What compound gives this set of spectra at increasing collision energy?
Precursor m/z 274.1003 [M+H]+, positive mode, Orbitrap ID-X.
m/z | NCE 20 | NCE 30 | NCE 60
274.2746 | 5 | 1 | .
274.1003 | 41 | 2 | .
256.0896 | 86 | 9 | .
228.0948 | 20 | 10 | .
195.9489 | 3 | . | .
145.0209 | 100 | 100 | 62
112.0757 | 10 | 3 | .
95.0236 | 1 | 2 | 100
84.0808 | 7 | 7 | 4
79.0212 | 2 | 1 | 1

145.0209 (C5H3F2N2O+) is most intense at low collision energy but is overtaken by 95.0236 (C4H3N2O+) at high collision energy.
Q: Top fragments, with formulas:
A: 256.0896 C11H12F2N3O2+, 228.0948 C10H12F2N3O+, 145.0209 C5H3F2N2O+, 112.0757 C6H10NO+, 95.0236 C4H3N2O+
Q: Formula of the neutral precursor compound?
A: C11H13F2N3O3
Q: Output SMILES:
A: C(=O)(c1cnn(C(F)F)c1)N1CCCC(C(=O)O)C1
